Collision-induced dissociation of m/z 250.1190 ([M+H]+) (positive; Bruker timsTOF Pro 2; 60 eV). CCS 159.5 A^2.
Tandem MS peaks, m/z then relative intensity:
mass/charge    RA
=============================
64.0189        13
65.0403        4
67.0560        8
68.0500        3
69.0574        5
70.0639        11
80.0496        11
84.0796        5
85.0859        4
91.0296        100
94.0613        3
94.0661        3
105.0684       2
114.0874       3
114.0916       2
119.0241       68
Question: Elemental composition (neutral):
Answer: C12H15N3O3
Question: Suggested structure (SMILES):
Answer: C1C(C)OC(CO)CN1C(=O)c1cc(C#N)c[nH]1
